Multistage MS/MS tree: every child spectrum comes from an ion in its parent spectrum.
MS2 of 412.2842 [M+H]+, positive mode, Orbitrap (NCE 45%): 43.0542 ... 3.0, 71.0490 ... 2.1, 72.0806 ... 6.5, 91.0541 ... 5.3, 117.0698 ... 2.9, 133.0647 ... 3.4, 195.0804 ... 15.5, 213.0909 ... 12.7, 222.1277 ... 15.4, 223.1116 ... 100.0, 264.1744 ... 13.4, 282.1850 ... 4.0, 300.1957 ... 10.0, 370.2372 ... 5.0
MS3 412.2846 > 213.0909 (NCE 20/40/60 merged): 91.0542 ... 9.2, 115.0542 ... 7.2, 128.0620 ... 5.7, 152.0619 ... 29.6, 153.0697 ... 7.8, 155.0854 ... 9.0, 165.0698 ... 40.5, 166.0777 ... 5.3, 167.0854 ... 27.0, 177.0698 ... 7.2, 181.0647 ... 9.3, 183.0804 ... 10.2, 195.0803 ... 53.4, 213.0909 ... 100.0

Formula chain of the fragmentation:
C26H38NO3+ -(C12H25NO)-> C14H13O2+
Empirical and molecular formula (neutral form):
C26H37NO3
Compound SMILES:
CC(C)C(=O)Oc1ccc(CO)cc1C(CCN(C(C)C)C(C)C)c1ccccc1
Which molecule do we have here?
Fesoterodine
